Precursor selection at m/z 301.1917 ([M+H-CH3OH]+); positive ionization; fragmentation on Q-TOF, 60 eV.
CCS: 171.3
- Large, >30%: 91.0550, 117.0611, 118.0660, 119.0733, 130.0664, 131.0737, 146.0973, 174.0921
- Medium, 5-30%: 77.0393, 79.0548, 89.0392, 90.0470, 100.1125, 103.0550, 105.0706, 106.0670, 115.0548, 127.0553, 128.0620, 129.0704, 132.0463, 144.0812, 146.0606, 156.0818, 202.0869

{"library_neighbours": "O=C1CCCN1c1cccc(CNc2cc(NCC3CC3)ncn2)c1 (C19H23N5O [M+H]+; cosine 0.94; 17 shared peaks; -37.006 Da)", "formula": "C19H28N2O3", "diagnostic_ions": "91.0550 = benzyl/tropylium", "rdbe": "7", "smiles": "CCC(CC)(CNC(=O)Cc1cccc(N2CCCC2=O)c1)OC"}
